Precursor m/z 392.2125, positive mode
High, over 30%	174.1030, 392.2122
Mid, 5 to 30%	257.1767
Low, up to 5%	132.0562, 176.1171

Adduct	[M+H]+
Formula	C19H29N5O2S
Fragments	257.1767 C15H21N4+; 174.1030 C10H12N3+; 132.0562 C7H6N3+
Groups	sulfone; tertiary amine; pyridine; piperidine; pyrazole
Smiles	CC(C)n1ncc2cc(CN3CCC(N4CCS(=O)(=O)CC4)CC3)cnc21
Instrument	Bruker timsTOF Pro 2
Collision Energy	20 eV
Ccs	195.4
